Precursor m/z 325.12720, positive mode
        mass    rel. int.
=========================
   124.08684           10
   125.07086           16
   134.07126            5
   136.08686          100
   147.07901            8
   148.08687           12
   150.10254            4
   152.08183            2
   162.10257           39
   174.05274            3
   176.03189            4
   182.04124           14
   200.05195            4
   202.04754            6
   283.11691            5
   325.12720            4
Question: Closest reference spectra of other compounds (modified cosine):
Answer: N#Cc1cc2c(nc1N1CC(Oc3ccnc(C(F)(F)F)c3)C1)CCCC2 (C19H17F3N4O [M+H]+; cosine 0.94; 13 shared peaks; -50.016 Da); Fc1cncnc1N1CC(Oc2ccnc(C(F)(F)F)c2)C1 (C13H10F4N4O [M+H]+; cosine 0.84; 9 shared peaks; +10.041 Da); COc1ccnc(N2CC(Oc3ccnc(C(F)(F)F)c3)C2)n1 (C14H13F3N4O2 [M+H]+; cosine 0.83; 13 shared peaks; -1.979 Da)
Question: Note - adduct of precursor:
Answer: [M+H]+
Question: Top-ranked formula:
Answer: C15H15F3N4O
Question: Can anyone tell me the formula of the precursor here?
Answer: C15H16F3N4O+
Question: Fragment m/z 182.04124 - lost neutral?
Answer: C6H10FN3
Question: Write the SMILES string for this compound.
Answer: C1(Oc2ccnc(C(F)(F)F)c2)CN(c2ncc(CC)cn2)C1
Question: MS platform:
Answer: Orbitrap ID-X
Question: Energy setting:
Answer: 45% (normalized)
